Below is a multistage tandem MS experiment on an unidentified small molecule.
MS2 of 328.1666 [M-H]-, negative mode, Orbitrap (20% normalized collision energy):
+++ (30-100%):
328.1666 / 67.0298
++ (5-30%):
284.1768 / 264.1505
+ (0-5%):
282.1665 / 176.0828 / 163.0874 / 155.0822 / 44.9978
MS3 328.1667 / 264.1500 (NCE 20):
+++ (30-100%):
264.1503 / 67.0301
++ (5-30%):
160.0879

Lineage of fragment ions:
C18H22N3O3-, minus CH4O3 gives C17H18N3-
Based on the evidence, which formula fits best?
C18H23N3O3
Which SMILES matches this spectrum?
Cc1ccccc1CNC1CC(Cn2cc(C(=O)O)cn2)CC1O
